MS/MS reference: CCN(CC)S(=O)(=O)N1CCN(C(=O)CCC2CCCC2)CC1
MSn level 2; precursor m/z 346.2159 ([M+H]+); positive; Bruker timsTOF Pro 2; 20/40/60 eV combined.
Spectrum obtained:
BIG PEAKS (> 30 %)	79.055 [C6H7+] 149.039 222.128
MID-SIZE PEAKS (5–30 %)	74.097 [C4H12N+] 77.039 [C6H5+] 81.070 [C6H9+] 83.061 [C4H7N2+] 85.076 [C4H9N2+] 107.086 [C8H11+] 125.097 [C8H13O+] 224.125 346.216 [C16H32N3O3S+]
SMALL PEAKS (≤ 5 %)	84.068 [C4H8N2+] 91.055 [C7H7+] 97.102 [C7H13+] 151.035
Collision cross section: 184.5
